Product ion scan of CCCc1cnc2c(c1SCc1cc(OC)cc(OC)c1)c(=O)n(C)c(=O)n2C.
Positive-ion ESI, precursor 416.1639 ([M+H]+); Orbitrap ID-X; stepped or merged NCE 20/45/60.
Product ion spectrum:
ms2 = {416.1634: 100, 265.0878: 9, 264.0799: 57, 250.0644: 8, 237.0567: 10, 232.1080: 4, 207.0587: 4, 151.0752: 100, 121.0647: 11, 108.0569: 3, 95.0490: 6, 91.0541: 15}
